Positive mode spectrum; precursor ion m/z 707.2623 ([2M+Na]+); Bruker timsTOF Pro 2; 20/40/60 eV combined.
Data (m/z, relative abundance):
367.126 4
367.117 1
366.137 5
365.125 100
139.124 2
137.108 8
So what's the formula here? C14H22N4O4S. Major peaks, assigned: 365.125 C14H22N4NaO4S+, 137.108 C8H13N2+. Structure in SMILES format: CC1CN2CCCC2CN1S(=O)(=O)c1cn(C)c(=O)n(C)c1=O.
